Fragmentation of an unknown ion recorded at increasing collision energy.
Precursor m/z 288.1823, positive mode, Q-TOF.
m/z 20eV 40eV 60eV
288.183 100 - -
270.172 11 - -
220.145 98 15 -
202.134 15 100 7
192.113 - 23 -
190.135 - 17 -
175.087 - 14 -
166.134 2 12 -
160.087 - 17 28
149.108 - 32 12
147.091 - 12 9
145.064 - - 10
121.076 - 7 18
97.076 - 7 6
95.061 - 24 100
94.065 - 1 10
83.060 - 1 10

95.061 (C5H7N2+) becomes the base peak at high energy, while 288.183 (C15H22N5O+) holds that role at low energy.
Adduct	[M+H]+
Fragments	270.172 C15H20N5+; 220.145 C12H18N3O+; 202.134 C12H16N3+; 192.113 C10H14N3O+; 190.135 C11H16N3+; 175.087 C10H11N2O+; 166.134 C9H16N3+; 160.087 C9H10N3+
Formula	C15H21N5O
Smiles	c1(C)cc(C2CCCN(C(=O)CCn3ccnc3)C2)n[nH]1
